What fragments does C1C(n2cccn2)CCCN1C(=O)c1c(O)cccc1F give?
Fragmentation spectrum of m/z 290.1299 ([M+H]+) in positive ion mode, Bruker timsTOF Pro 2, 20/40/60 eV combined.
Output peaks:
mid-size peaks: 139.019 [C7H4FO2+]	222.093 [C12H13FNO2+]	83.030 [C5H4F+]
big peaks: 84.081 [C5H10N+]	152.118 [C8H14N3+]	290.130 [C15H17FN3O2+]
